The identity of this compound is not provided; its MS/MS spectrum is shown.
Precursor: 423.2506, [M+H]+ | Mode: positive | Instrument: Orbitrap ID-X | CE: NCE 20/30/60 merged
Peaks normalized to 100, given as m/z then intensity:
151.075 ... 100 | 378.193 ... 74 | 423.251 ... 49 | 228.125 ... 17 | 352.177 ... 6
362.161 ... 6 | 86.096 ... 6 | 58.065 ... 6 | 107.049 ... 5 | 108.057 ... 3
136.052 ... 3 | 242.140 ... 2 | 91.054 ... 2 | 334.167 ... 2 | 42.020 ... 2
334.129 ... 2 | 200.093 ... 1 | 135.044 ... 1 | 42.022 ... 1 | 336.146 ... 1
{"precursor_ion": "C23H31N6O2+", "neutral_losses": "C2H7N (dimethylamine or ethylamine) to 378.193", "formula": "C23H30N6O2", "rdbe": "12", "groups": "methoxy; tertiary amine; benzene ring; pyrimidine", "smiles": "COc1ccc(Cc2nc3c4c(C)c(C)n(CCCN(C)C)c4ncn3n2)cc1OC"}
